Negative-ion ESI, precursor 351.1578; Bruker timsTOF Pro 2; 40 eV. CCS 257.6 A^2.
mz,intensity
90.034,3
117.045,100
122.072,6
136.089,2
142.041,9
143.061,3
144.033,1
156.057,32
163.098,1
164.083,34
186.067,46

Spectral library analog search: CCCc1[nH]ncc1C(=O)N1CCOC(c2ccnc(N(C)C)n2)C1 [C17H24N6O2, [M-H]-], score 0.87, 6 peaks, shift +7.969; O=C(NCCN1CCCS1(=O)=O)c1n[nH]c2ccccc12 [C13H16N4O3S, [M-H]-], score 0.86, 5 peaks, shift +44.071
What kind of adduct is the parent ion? [M-H]-
Neutral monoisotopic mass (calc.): 352.1648
Identify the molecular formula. C18H20N6O2
Which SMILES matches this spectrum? CN(C)c1nccc(C2CN(C(=O)c3n[nH]c4ccccc34)CCO2)n1
